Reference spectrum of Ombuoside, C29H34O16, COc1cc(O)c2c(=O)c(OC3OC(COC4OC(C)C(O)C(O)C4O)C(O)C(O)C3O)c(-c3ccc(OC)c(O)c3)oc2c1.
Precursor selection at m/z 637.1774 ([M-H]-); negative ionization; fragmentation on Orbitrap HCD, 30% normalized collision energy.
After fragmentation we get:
314.0422:17 329.0656:100
